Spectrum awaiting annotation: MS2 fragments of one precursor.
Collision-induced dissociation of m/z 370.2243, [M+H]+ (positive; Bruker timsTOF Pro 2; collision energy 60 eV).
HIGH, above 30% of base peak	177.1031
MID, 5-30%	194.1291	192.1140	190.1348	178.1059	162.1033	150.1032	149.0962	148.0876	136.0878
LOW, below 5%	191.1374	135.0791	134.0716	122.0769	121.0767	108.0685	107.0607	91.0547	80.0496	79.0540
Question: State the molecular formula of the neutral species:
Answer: C20H27N5O2
Question: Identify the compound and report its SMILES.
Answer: CN(C(=O)c1cc(C2CCCCC2)n[nH]1)c1ccc(N2CCOCC2)nc1
